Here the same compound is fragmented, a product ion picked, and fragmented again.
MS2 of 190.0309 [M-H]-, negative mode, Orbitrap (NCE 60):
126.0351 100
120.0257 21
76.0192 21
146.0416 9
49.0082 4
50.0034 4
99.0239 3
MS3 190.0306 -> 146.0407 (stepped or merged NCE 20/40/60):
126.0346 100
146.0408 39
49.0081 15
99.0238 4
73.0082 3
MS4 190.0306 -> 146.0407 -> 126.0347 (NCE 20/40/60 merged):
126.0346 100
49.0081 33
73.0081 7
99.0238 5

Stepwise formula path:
C10H5FNO2- -(CO2)-> C9H5FN- -(FH)-> C9H4N-
formula: C10H6FNO2
smiles: O=C(O)c1cc(F)cc2ccncc12
